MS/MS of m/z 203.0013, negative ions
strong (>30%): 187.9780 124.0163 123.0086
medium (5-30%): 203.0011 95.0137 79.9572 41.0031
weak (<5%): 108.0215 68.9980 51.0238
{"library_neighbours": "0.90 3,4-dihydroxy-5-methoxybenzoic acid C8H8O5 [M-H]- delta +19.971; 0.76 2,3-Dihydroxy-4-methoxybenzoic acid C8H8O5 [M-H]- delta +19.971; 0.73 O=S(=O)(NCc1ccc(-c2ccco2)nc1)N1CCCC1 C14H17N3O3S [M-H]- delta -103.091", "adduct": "[M-H]-", "candidate_formulas": "C9H5N2O2P (-1.4 ppm), C10H5ClN2O (-2.3 ppm), C7H8O5S (-3.3 ppm), C8H9FOS2 (+3.4 ppm), C5H2F2N4O3 (-4.5 ppm); 6 CHNOPSFCl formulas within 5 ppm", "formula": "C7H8O5S", "precursor_ion": "C7H7O5S-", "groups": "phenol; methoxy; sulfonic acid; benzene ring", "smiles": "COc1cc(S(=O)(=O)O)ccc1O", "name": "4-hydroxy-3-methoxybenzenesulfonic acid", "instrument": "Orbitrap ID-X, MSn scans merged into one pseudo-MS2", "collision_energy": "NCE 20/30/40/60 merged"}
